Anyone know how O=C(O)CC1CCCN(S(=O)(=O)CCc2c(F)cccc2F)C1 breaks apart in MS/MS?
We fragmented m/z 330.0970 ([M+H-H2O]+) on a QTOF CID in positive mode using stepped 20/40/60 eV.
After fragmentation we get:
{"masses": [75.023, 95.029, 96.081, 101.039, 121.045, 126.092, 141.051, 266.136, 330.097], "heights": [9, 2, 4, 52, 34, 5, 100, 38, 11], "label": ["C6H3+", "C6H4F+", "C6H10N+", "C8H5+", "C8H6F+", "C7H12NO+", "C8H7F2+", "", "C15H18F2NO3S+"]}
CCS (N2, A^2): 167.2
